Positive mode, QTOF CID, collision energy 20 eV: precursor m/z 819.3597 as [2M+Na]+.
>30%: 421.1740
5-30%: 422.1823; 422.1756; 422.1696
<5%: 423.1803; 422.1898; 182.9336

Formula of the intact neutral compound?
C20H23FN6O2
